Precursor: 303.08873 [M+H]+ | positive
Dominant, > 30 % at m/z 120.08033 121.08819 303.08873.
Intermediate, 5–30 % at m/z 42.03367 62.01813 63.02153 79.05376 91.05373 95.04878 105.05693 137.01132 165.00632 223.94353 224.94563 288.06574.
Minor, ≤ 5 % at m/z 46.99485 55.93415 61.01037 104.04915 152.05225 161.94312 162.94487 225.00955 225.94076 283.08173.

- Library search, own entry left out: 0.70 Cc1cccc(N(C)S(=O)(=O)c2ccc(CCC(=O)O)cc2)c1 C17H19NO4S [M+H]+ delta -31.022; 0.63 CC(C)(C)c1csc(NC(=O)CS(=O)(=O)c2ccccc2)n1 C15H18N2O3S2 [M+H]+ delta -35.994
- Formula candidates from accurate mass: C11H16Cl2N6 (+0.3 ppm), C12H13F3N4S (+0.5 ppm), C16H15ClN2O2 (-2.5 ppm), C9H20ClFN4S2 (+4.2 ppm); 27 CHNOPSFCl formulas within 5 ppm
- Which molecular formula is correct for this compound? C12H13F3N4S
- Main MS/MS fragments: 288.06574 C11H11F3N4S+, 120.08033 C8H10N+, 91.05373 C7H7+, 79.05376 C6H7+, 42.03367 C2H4N+
- Deduced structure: CN(C)c1cccc(-n2c(C(F)(F)F)nn(C)c2=S)c1
- Instrument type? Orbitrap ID-X
- Energy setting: NCE 20/30/60 merged
